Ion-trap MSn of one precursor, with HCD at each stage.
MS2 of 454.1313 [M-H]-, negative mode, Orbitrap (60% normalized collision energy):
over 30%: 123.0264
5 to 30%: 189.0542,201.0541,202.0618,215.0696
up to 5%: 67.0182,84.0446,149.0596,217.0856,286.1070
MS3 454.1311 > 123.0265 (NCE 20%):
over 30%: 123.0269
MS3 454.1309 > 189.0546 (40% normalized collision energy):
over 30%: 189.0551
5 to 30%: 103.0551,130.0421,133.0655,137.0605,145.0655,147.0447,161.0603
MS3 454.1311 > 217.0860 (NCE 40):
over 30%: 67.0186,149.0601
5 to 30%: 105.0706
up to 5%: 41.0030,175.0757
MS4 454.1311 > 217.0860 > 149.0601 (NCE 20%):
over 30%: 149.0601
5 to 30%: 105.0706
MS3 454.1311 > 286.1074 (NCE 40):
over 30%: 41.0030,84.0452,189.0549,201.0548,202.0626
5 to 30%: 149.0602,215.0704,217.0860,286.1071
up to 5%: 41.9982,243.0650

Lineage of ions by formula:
C24H24NO6S- -(C17H17NO6)-> C7H7S-
C24H24NO6S- -(C13H15NO3S)-> C11H9O3-
C24H24NO6S- -(C11H11NO3S)-> C13H13O3- -(C4H4O)-> C9H9O2-
C24H24NO6S- -(C8H8O2S)-> C16H16NO4-
Question: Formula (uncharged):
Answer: C24H25NO6S
Question: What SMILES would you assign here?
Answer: Cc1c(CCC(=O)NC(CSCc2ccccc2)C(=O)O)c(=O)oc2c(C)c(O)ccc12
Question: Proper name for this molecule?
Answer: EiM07-29140
